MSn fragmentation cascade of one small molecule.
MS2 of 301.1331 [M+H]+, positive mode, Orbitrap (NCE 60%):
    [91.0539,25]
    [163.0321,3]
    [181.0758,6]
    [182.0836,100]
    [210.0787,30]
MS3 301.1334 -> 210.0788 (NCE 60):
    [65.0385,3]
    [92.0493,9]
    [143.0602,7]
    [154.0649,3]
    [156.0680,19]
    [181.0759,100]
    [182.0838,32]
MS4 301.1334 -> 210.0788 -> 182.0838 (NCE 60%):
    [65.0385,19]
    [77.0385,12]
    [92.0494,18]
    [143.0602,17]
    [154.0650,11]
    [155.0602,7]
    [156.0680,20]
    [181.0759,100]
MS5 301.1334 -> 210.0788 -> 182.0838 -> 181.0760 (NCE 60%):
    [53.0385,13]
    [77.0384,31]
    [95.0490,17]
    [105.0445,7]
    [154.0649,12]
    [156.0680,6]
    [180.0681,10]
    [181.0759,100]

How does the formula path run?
C20H17N2O+ -(C7H7)-> C13H10N2O+ -(CO)-> C12H10N2+ -(H)-> C12H9N2+
Q: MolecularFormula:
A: C20H16N2O
Q: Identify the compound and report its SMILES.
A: c1ccc(COc2ccc(-c3nc4ccccc4[nH]3)cc2)cc1
